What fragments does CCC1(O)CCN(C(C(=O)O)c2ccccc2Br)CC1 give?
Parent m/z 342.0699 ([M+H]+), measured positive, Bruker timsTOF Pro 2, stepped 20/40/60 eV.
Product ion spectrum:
strong (>30%): 134.037 [C8H6O2+] 342.071 [C15H21BrNO3+]
medium (5-30%): 112.112 [C7H14N+] 78.046 [C6H6+] 82.065 [C5H8N+] 241.981 [C9H9BrNO2+] 324.059 [C15H19BrNO2+] 296.065 [C14H19BrNO+]
weak (<5%): 195.976 [C8H7BrN+] 106.041 [C7H6O+] 168.965 [C7H6Br+] 96.081 [C6H10N+] 70.065 [C4H8N+] 212.954 [C8H6BrO2+] 77.038 [C6H5+]
